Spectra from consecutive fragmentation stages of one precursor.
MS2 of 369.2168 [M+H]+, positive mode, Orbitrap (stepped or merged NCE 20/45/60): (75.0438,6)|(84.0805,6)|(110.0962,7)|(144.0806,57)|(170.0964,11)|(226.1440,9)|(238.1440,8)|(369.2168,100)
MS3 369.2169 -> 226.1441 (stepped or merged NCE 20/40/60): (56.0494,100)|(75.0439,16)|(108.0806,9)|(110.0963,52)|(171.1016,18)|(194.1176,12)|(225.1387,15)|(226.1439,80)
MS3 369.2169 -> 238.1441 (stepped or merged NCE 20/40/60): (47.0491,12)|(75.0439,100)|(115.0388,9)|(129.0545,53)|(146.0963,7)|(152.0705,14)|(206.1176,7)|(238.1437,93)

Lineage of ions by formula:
C22H29N2O3+ -(C10H9N)-> C12H20NO3+
C22H29N2O3+ -(C9H9N)-> C13H20NO3+
Question: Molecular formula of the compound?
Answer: C22H28N2O3
Question: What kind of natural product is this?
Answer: Alkaloids / Tryptophan alkaloids / Corynanthe type
Question: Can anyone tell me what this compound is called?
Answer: Hirsutine
Question: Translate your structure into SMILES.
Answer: CCC1CN2CCc3c([nH]c4ccccc34)C2CC1C(=COC)C(=O)OC
Question: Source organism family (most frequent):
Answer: Rubiaceae
